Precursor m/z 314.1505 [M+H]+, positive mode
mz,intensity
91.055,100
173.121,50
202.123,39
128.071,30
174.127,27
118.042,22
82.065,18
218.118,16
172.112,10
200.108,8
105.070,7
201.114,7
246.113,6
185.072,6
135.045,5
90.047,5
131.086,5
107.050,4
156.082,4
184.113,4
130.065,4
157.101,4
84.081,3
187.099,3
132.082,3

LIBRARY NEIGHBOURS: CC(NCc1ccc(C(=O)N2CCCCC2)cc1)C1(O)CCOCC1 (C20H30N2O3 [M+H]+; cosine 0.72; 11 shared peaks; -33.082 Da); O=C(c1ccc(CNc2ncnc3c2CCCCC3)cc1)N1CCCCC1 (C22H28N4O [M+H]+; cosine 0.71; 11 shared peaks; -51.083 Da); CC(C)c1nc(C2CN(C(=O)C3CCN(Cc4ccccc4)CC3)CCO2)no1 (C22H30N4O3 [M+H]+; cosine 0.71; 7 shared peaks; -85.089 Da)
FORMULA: C17H19N3O3
PRECURSOR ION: C17H20N3O3+
FRAGMENTS: 202.123 C13H16NO+, 173.121 C12H15N+, 91.055 C7H7+
RDBE: 10
SMILES: O=C(O)C1CCCCN1C(=O)c1ccc(Cn2ccnc2)cc1
INSTRUMENT: Bruker timsTOF Pro 2
COLLISION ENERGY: 40 eV
CCS: 184.8
